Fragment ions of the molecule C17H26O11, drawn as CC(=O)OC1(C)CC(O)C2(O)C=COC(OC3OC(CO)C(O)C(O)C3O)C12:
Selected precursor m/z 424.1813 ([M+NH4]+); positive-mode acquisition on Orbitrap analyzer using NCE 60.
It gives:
{93.0696, 100}, {121.0646, 62}, {149.0596, 59}, {91.0540, 27}, {95.0489, 22}, {79.0540, 9}, {107.0489, 8}, {81.0332, 7}, {167.0703, 7}, {103.0539, 4}
{43.0178, 4}
